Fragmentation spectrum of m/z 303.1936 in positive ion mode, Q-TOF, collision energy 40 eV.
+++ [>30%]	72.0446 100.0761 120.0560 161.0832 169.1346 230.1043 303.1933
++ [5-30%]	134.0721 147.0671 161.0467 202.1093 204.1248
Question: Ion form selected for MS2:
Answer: [M+H]+
Question: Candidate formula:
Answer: C15H22N6O
Question: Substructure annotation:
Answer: aniline nitrogen, urea, piperazine, imidazole
Question: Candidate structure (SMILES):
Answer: CCN(CC)C(=O)N1CCN(c2ccc3nccn3n2)CC1
Question: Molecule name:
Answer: N,N-diethyl-4-{imidazo[1,2-b]pyridazin-6-yl}piperazine-1-carboxamide
